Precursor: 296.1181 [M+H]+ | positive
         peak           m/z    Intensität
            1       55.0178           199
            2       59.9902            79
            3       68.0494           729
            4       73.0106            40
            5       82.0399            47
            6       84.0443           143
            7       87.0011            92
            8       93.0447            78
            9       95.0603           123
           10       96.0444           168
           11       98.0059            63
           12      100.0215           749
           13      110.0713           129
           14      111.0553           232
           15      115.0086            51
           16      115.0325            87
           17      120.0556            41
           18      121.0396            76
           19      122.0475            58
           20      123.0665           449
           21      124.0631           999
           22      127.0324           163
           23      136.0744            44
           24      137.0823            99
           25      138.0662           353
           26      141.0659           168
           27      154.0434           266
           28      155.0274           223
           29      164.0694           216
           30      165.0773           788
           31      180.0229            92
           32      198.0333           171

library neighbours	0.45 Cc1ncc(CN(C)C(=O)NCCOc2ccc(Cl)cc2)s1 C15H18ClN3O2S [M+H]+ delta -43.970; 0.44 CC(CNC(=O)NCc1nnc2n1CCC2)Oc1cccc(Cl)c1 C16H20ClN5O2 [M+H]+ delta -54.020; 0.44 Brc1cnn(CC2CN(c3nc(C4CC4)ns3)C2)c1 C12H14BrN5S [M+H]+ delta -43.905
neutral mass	295.1103
formula	C12H17N5O2S
smiles	COC(C)(C)c1nsc(NCc2nc(C)cc(=O)[nH]2)n1
instrument	Orbitrap ID-X
collision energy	60% (normalized)
